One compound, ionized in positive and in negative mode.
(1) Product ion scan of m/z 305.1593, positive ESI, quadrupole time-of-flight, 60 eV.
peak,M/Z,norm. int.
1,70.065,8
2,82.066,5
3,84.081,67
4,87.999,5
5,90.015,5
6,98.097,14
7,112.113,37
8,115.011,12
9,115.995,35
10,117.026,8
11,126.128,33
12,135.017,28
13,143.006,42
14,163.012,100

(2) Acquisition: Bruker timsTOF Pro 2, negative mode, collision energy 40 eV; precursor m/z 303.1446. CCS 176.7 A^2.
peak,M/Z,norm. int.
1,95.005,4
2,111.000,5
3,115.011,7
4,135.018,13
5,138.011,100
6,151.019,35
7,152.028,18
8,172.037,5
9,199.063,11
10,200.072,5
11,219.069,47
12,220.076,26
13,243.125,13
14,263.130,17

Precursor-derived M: 304.1520 from 305.1593 as [M+H]+; 304.1519 from 303.1446 as [M-H]-.
Assigned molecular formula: C13H19F3N4O. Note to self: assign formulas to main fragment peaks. from the [M+H]+ precursor, 163.012 C5H2F3N2O+, 143.006 C5HF2N2O+, 126.128 C8H16N+, 112.113 C7H14N+, 84.081 C5H10N+. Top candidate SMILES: CCCN1CCCC1CNC(=O)c1nc[nH]c1C(F)(F)F.
